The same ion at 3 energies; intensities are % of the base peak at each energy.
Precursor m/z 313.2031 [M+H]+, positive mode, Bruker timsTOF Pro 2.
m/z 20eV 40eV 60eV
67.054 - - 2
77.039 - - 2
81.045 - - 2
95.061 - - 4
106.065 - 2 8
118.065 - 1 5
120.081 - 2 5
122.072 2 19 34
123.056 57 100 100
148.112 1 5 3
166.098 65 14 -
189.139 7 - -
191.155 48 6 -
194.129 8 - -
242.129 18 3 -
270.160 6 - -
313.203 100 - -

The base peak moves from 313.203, C18H25N4O+, at the lowest energy to 123.056, C6H7N2O+, at the highest.
FRAGMENTS	242.129 C14H16N3O+, 191.155 C12H19N2+, 166.098 C8H12N3O+, 123.056 C6H7N2O+, 122.072 C6H8N3+
FORMULA	C18H24N4O
NAME	1-(4,5-dimethyl-1H-pyrazole-3-carbonyl)-2-ethyl-4-phenylpiperazine
SMILES	CCC1CN(c2ccccc2)CCN1C(=O)c1n[nH]c(C)c1C
